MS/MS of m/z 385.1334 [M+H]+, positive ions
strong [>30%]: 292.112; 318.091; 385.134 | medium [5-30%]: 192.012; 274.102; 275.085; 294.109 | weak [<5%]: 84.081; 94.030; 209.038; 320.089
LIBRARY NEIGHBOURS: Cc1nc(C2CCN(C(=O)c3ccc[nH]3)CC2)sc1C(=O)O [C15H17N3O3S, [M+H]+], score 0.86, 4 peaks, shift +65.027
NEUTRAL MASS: 384.1256
CANDIDATE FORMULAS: C19H20N4O3S (+1.3 ppm), C16H27ClF2N2S2 (-2.9 ppm), C11H24F3N2O7P (-3.1 ppm), C15H28O7S2 (-4.0 ppm); 134 CHNOPSFCl formulas within 10 ppm
FORMULA: C19H20N4O3S
NAME: N-{1-[2-(5-methylfuran-2-yl)-1,3-thiazole-4-carbonyl]piperidin-4-yl}-1H-pyrrole-2-carboxamide
SMILES: c1(-c2ccc(C)o2)nc(C(=O)N2CCC(NC(=O)c3ccc[nH]3)CC2)cs1
INSTRUMENT: Bruker timsTOF Pro 2
COLLISION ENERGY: 20 eV
CCS: 189.8
